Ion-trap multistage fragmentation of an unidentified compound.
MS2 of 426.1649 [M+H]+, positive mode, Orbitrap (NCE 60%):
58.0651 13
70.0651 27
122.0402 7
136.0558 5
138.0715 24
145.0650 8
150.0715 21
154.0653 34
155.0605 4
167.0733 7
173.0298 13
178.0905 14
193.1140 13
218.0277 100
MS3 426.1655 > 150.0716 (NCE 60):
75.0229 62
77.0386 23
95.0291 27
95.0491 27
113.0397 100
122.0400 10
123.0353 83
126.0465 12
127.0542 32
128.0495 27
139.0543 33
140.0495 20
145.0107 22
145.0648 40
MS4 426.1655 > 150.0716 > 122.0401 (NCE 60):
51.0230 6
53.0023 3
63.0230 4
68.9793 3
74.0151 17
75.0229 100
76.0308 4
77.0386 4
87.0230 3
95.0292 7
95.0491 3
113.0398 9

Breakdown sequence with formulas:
C23H25FN3O2S+ -(C14H16N2O2S)-> C9H9FN+ -(C2H4)-> C7H5FN+
1. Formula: C23H24FN3O2S
2. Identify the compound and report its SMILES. c1ccc2c3c(cccc13)N(CCCN1CCN(c3ccc(F)cc3)CC1)S2(=O)=O
3. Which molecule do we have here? Fananserin
